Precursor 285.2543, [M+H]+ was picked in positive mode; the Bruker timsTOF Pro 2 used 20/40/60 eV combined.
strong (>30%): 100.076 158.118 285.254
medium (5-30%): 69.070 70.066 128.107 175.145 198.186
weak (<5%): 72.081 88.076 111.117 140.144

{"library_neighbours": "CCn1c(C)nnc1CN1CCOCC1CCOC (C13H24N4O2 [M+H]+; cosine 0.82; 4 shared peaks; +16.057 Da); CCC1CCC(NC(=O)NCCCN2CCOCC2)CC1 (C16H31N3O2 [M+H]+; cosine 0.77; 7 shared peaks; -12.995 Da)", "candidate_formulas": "C16H32N2O2 (+2.3 ppm)", "formula": "C16H32N2O2", "smiles": "CC1CCC(NCC(C)(O)CN2CCOCC2)C(C)C1"}
